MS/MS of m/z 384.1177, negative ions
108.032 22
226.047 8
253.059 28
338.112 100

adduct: [M+HCOO]-
candidate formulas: C16H16F3N3O2 (+0.1 ppm), C15H27Cl2NOS (+1.3 ppm), C14H27ClNO2PS (+1.9 ppm), C13H26ClN3OS2 (-3.2 ppm); 33 CHNOPSFCl formulas within 5 ppm
formula: C16H16F3N3O2
smiles: CC(N)CC(=O)Nc1ccc(Oc2ccc(C(F)(F)F)cc2)nc1
instrument: Orbitrap ID-X
collision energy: merged NCE 20/30/60
